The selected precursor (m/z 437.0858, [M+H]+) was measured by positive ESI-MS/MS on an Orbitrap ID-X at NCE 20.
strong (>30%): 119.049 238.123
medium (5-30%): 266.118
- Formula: C23H21BrN2O2
- Structure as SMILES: Cc1ccc(C(=O)NC(Cc2ccccc2)C(=O)Nc2ccc(Br)cc2)cc1
